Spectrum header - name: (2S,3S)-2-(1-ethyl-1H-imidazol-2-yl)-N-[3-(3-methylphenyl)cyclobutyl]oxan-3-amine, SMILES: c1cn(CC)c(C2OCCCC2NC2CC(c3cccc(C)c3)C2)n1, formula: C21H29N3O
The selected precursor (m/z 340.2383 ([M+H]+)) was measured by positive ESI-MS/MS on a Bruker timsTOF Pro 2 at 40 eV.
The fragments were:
Large (over 30%): 109.077 [C6H9N2+],145.102 [C11H13+],179.119 [C10H15N2O+]
Medium (5 to 30%): 81.045 [C4H5N2+],82.053 [C4H6N2+],105.071 [C8H9+],117.070 [C9H9+],123.092 [C7H11N2+],130.078 [C10H10+],137.072 [C7H9N2O+],149.108 [C9H13N2+],151.087 [C8H11N2O+],151.124 [C9H15N2+]
Small (up to 5%): 91.055 [C7H7+],97.077 [C5H9N2+],143.086 [C11H11+]
Collision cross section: 191.2
